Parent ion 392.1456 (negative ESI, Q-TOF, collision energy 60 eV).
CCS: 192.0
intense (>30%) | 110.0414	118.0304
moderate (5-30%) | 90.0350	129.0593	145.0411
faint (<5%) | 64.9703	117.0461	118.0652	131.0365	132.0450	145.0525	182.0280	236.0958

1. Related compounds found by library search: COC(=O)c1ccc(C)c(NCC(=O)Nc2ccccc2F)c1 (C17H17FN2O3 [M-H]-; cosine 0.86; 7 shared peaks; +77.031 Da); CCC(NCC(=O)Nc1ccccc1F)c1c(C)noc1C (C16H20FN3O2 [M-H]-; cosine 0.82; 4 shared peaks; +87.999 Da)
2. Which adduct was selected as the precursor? [M-H]-
3. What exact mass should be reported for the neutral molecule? 393.1522
4. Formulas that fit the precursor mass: C19H24FN3O3S (+1.6 ppm), C13H26F3N3O5S (-4.2 ppm), C20H25FNO4P (+6.0 ppm), C13H25Cl2N9O (-7.7 ppm), C24H24FNOS (-8.6 ppm); 116 CHNOPSFCl formulas within 10 ppm
5. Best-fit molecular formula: C19H24FN3O3S
6. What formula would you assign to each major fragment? 145.0411 C8H5N2O-; 118.0304 C7H4NO-; 110.0414 C6H5FN-; 90.0350 C6H4N-
7. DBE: 9
8. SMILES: Fc1ccccc1NC(=O)CNc1ccc(C)c(S(=O)(=O)N(CC)CC)c1
